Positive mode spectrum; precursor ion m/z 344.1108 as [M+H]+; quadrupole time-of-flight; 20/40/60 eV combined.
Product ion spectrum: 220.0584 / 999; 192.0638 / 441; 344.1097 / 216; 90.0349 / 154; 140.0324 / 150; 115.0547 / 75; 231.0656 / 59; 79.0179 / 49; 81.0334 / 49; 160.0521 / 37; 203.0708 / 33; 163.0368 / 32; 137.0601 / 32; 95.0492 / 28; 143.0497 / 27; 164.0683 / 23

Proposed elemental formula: C16H16F3NO4. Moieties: amide, methoxy, benzene ring, furan, trifluoromethyl. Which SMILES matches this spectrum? C(F)(F)(F)CN(C)C(=O)c1ccc(COc2ccccc2OC)o1.
